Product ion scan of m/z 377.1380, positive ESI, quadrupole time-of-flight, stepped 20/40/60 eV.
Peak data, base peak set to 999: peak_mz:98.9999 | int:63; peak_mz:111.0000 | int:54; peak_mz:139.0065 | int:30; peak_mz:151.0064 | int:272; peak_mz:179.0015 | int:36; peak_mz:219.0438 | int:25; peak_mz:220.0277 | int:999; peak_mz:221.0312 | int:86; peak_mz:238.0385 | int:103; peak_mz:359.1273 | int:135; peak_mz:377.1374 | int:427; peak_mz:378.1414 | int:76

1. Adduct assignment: [M+H]+
2. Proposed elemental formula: C18H21ClN4O3
3. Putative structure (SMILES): c1(C)nc(C(=O)N2CCCCC2CCC(=O)O)nn1-c1ccccc1Cl
